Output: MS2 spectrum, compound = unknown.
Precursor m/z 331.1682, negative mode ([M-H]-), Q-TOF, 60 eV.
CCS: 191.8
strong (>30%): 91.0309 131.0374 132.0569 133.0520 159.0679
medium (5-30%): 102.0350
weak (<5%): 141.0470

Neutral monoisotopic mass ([M-H]-): 331.1682 + 1.0073 = 332.1755 Da
36 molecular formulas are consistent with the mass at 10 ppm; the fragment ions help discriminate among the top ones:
C19H20N6 +1.6 ppm, 100%
C18H25ClN4 -3.9 ppm, 100%
C16H24N6S -8.5 ppm, 100%
Fragment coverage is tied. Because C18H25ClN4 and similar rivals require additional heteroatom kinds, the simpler C19H20N6 is chosen (+1.6 ppm; RDBE 13).
Fragment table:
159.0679 C8H7N4-, loss of C11H12N2
141.0470 C9H5N2-, loss of C10H14N4
133.0520 C6H5N4-, loss of C13H14N2
132.0569 C7H6N3-, loss of C12H13N3
131.0374 C6H3N4-, loss of C13H16N2
102.0350 C7H4N-, loss of C12H15N5
Product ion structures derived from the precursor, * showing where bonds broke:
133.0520 *Nc1ncnn2cccc12
131.0374 *Nc1ncnn2cccc12
102.0350 *c1cccc(C#N)c1
Record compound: 3-{[4-({pyrrolo[2,1-f][1,2,4]triazin-4-yl}amino)piperidin-1-yl]methyl}benzonitrile [C19H20N6] N#Cc1cccc(CN2CCC(Nc3ncnn4cccc34)CC2)c1
